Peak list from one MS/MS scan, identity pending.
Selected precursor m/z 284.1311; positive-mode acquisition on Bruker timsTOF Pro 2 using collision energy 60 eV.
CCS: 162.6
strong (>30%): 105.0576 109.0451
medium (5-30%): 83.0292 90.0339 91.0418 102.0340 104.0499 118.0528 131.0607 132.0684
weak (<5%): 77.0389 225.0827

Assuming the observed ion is [M+H]+, M is 284.1311 - 1.0073 = 283.1238 Da.
Within 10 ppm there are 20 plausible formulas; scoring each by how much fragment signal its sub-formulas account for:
C15H14FN5 +1.8 ppm, 100%
C12H15F2N5O -2.3 ppm, 100%
C14H19ClFN3 -4.7 ppm, 99%
C14H18FNO4 +6.5 ppm, 85%
Tied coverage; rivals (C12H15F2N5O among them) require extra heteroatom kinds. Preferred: C15H14FN5, +1.8 ppm, RDBE 11.
Key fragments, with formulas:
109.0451 C7H6F+, loss of C8H9N5; fluorobenzyl
104.0499 C7H6N+, loss of C8H9FN4
102.0340 C7H4N+, loss of C8H11FN4
90.0339 C6H4N+, loss of C9H11FN4
77.0389 C6H5+, loss of C9H10FN5; phenyl
Interpreted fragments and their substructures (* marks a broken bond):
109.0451 *Cc1ccccc1F
90.0339 *Nc1cccc(*)c1
Hence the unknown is Cn1nnnc1-c1cccc(NCc2ccccc2F)c1, corresponding to C15H14FN5.
